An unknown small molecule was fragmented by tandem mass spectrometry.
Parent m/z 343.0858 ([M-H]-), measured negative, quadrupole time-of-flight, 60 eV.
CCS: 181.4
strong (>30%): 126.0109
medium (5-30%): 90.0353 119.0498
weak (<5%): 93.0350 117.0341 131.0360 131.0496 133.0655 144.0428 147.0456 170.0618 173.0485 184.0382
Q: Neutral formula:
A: C18H17ClN2O3
Q: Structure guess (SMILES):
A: CN(CC(=O)Nc1ccccc1Cl)C(=O)C1COc2ccccc21
Q: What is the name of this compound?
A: N-(2-chlorophenyl)-2-[1-(2,3-dihydro-1-benzofuran-3-yl)-N-methylformamido]acetamide
